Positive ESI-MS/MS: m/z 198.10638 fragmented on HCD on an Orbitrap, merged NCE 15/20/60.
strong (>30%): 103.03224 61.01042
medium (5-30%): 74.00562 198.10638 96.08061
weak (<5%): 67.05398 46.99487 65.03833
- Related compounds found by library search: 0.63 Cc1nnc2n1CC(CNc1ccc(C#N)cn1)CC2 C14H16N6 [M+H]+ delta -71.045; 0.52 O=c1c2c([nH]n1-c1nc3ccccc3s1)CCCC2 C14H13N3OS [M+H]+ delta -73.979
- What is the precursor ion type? [M+H]+
- Computed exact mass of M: 197.0987
- Possible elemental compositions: C9H15N3S (+2.2 ppm), C6H16FN3OS (-3.6 ppm), C8H17ClFNO (+4.2 ppm)
- From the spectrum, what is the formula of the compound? C9H15N3S
- Fragmentation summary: 103.03224 C3H7N2S+, 96.08061 C6H10N+, 74.00562 C2H4NS+
- Which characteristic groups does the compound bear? tertiary amine; thioether; alkyne
- Annotated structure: CC(C)(C#C)N1CN=C(SC)NC1
